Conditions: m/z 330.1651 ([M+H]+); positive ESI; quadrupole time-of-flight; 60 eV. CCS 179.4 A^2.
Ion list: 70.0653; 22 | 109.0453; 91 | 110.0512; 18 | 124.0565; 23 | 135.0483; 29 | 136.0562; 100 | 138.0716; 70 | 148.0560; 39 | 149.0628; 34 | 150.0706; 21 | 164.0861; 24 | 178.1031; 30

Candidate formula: C15H24FN3O2S. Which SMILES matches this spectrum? Cc1cc(F)ccc1N1CCCC(NS(=O)(=O)NC(C)C)C1.
